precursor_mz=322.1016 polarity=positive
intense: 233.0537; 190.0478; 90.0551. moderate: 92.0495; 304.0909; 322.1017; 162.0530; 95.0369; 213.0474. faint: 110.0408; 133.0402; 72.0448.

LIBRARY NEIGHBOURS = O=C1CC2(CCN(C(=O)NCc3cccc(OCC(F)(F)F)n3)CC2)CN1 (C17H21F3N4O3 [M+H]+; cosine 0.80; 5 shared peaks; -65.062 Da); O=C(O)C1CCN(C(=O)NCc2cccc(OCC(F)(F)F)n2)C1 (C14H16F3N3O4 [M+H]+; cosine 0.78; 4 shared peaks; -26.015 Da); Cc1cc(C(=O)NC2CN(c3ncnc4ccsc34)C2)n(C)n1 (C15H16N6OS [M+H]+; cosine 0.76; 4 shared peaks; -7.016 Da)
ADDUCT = [M+H]+
NEUTRAL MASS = 321.0936
FORMULA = C12H14F3N3O4
PRECURSOR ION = C12H15F3N3O4+
GROUPS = carboxylic acid, urea, pyridine, trifluoromethyl
SMILES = O=C(O)CCNC(=O)NCc1cccnc1OCC(F)(F)F
INSTRUMENT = Bruker timsTOF Pro 2
COLLISION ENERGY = 20/40/60 eV combined
CCS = 163.4
